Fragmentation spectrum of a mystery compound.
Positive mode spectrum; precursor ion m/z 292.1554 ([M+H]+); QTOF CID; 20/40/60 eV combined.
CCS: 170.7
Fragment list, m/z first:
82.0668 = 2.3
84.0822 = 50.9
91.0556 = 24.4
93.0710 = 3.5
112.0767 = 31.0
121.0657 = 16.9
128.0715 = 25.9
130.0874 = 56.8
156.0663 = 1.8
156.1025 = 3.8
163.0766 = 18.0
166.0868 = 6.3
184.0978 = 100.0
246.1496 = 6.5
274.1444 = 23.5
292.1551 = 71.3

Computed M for [M+H]+: 292.1554 - 1.0073 = 291.1481
10 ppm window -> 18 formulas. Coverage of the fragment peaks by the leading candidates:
C9H21N7O2S +1.3 ppm, 100%
C16H21NO4 +3.7 ppm, 100%
C9H18FN7O3 +9.0 ppm, 100%
Result: C16H21NO4 (+3.7 ppm, RDBE 7). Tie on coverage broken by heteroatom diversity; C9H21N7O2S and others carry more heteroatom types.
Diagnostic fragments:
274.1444 C16H20NO3+, loss of water (H2O)
184.0978 C9H14NO3+, loss of C7H8O
163.0766 C10H11O2+, loss of C6H11NO2
130.0874 C6H12NO2+, loss of C10H10O2
128.0715 C6H10NO2+, loss of C10H12O2
121.0657 C8H9O+, loss of C8H13NO3
112.0767 C6H10NO+, loss of C10H12O3
91.0556 C7H7+, loss of C9H15NO4
84.0822 C5H10N+, loss of C11H12O4; tetrahydropyridinium (piperidine type)
Annotated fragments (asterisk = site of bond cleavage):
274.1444 *C(=O)C1CCCN(C(=O)CCOc2cccc(C)c2)C1
184.0978 *CCC(=O)N1CCCC(C(=O)O)C1
163.0766 *C(=O)CCOc1cccc(C)c1
130.0874 *N1CCCC(C(=O)O)C1
Compound: 1-[3-(3-methylphenoxy)propanoyl]piperidine-3-carboxylic acid. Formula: C16H21NO4. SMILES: O=C(CCOc1cccc(C)c1)N1CCCC(C(=O)O)C1.
Caveat: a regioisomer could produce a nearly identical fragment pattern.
